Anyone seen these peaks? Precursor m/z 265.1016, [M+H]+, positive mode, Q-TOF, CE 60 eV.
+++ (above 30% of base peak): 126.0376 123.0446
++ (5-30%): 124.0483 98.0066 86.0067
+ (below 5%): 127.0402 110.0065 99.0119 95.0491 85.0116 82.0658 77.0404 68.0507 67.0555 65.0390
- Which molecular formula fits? C13H16N2O2S
- Structure, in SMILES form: Cc1coc(C)c1C(=O)NC(C)(C)c1nccs1
- Which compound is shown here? 2,4-dimethyl-N-[2-(1,3-thiazol-2-yl)propan-2-yl]furan-3-carboxamide
